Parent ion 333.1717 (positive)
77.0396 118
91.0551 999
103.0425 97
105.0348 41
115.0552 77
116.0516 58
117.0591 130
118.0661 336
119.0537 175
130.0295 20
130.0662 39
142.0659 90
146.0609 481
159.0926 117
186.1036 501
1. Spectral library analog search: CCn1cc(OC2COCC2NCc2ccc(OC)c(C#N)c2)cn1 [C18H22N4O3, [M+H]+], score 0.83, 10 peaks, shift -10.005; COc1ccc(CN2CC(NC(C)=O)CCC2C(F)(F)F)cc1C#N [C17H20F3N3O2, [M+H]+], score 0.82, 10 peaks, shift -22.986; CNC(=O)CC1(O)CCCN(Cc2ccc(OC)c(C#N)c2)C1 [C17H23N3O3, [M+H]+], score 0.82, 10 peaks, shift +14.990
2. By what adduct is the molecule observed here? [M+H]+
3. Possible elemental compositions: C20H20N4O (+2.1 ppm), C16H25FO6 (+2.7 ppm), C10H26FN4O5P (+5.8 ppm), C14H25ClN4O3 (+8.7 ppm); 41 CHNOPSFCl formulas within 10 ppm
4. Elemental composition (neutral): C20H20N4O
5. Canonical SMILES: COc1ccc(CNc2cc(-c3ccccc3C)nn2C)cc1C#N
6. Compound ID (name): 2-methoxy-5-({[1-methyl-3-(2-methylphenyl)-1H-pyrazol-5-yl]amino}methyl)benzonitrile
7. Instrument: Bruker timsTOF Pro 2
8. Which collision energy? 60 eV
9. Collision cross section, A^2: 190.9
